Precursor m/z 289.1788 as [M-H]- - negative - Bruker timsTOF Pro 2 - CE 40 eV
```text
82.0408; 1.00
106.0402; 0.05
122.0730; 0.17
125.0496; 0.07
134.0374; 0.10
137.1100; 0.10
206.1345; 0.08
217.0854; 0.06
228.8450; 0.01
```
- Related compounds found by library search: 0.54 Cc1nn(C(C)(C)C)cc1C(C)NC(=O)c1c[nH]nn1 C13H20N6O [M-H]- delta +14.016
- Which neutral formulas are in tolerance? C14H22N6O (+2.0 ppm), C19H24F2 (+5.1 ppm), C16H28F2S (-6.6 ppm), C11H26N6OS (-9.7 ppm); 13 CHNOPSFCl formulas within 10 ppm
- Formula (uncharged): C14H22N6O
- Which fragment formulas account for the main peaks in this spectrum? 217.0854 C9H9N6O-, 137.1100 C8H13N2-, 134.0374 C6H4N3O-, 125.0496 C4H5N4O-, 122.0730 C6H8N3-, 82.0408 C3H4N3-
- Annotation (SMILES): Cn1nncc1C(=O)NC(C)c1cn(C(C)(C)C)nc1C
